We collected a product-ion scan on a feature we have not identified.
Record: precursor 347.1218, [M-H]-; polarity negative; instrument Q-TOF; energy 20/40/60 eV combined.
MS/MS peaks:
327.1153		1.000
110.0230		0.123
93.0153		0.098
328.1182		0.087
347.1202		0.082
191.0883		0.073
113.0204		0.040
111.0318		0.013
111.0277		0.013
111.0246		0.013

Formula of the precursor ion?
C18H17F2N2O3-
The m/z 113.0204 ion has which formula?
C6H3F2-
Give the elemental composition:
C18H18F2N2O3
Substructures:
amide, benzene ring, furan, aryl fluoride
Annotated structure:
C1CCCC(NC(=O)c2ccc(C(N)=O)o2)(c2ccc(F)cc2F)C1
